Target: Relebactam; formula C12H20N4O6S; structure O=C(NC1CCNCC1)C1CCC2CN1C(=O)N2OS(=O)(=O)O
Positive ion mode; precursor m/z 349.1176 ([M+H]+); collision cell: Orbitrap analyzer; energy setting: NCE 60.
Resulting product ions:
42.034:4 "C2H4N+"
55.054:17 "C4H7+"
56.049:29 "C3H6N+"
67.054:5 "C5H7+"
68.049:6 "C4H6N+"
80.049:4 "C5H6N+"
82.065:6 "C5H8N+"
84.081:100 "C5H10N+"
97.076:4 "C5H9N2+"
141.066:19 "C6H9N2O2+"
186.088:5 "C7H12N3O3+"
252.135:4 "C12H18N3O3+"
269.162:2 "C12H21N4O3+"
